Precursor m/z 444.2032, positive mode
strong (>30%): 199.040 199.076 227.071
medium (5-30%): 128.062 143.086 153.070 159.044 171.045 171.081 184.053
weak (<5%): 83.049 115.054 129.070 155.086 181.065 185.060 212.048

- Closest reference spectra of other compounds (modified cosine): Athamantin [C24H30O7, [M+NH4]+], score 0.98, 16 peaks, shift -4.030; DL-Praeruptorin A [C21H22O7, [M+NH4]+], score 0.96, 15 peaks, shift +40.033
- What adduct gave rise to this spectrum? [M+NH4]+
- Which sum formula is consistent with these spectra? C24H26O7
- Top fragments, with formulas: 227.071 C14H11O3+; 199.076 C13H11O2+; 185.060 C12H9O2+; 184.053 C12H8O2+; 181.065 C13H9O+; 171.081 C12H11O+; 171.045 C11H7O2+; 159.044 C10H7O2+
- Any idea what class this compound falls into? Coumarins and derivatives / Furanocoumarins
- SMILES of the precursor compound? CC=C(C)C(=O)OC1c2c(ccc3ccc(=O)oc23)OC1C(C)(C)OC(=O)C=C(C)C
- Putative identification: 3'-Angeloyloxy-4'-senecioyloxy-2',3'-dihydrooroselol
- Instrument: Orbitrap ID-X
- Collision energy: 60% (normalized)
